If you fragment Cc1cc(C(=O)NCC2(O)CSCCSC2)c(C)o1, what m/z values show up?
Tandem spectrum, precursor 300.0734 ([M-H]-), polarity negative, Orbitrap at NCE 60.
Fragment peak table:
strong, over 30%	58.9955 [C2H3S-]
medium, 5 to 30%	41.9980 [CNO-], 138.0556 [C7H8NO2-]
weak, up to 5%	46.9956 [CH3S-], 137.0602 [C8H9O2-], 95.0500 [C6H7O-]
